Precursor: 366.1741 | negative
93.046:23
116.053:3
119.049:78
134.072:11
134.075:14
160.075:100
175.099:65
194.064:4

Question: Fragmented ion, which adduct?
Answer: [M-H]-
Question: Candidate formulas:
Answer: C20H22FN5O (+1.5 ppm), C12H29N7O2S2 (-2.8 ppm), C17H28F3NO2S (+5.7 ppm), C14H27ClFN5O3 (+7.4 ppm); 49 CHNOPSFCl formulas within 10 ppm
Question: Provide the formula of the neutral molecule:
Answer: C20H22FN5O
Question: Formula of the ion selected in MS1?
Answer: C20H21FN5O-
Question: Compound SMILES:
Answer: Cc1nn(C)c(C)c1-c1cc(C(=O)NC2CC(c3ccccc3F)C2)[nH]n1
Question: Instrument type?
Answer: Bruker timsTOF Pro 2
Question: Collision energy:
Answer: 60 eV
Question: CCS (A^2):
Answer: 206.5
